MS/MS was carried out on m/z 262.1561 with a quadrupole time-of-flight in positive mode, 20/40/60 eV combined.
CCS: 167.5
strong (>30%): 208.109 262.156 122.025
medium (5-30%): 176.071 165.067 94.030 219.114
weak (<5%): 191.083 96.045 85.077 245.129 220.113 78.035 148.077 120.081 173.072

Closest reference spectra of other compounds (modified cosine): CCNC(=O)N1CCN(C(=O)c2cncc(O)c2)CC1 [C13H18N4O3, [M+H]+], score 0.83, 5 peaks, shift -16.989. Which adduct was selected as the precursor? [M+H]+. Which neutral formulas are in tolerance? C13H24ClNO2 (-2.8 ppm), C14H19N3O2 (+4.2 ppm), C11H23N3O2S (-8.7 ppm); 9 CHNOPSFCl formulas within 10 ppm. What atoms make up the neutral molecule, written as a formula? C14H19N3O2. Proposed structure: O=C(c1ccnc(OC2CCC2)c1)N1CCNCC1.
